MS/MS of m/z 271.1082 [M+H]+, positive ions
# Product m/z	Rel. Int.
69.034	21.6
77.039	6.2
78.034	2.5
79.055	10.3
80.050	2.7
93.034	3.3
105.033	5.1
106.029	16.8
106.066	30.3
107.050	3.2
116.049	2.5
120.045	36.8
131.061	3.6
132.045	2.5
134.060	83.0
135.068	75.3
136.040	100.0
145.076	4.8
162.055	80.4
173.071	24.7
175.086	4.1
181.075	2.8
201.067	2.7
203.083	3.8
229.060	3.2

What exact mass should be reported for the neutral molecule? 270.1004. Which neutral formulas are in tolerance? C8H14N8OS (-0.8 ppm), C15H14N2O3 (+1.8 ppm), C13H16F2N2S (+2.6 ppm), C7H19ClN6OS (-7.5 ppm); 29 CHNOPSFCl formulas within 10 ppm. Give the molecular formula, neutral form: C15H14N2O3. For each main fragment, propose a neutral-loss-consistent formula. 162.055 C9H8NO2+, 136.040 C7H6NO2+, 134.060 C8H8NO+. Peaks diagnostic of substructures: 77.039 = phenyl. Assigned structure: O=C(c1cc(C2CC2)on1)N1CCOc2ccccc21. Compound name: 4-(5-cyclopropyl-1,2-oxazole-3-carbonyl)-3,4-dihydro-2H-1,4-benzoxazine. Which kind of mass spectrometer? Bruker timsTOF Pro 2. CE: 40 eV. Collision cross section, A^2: 158.9.
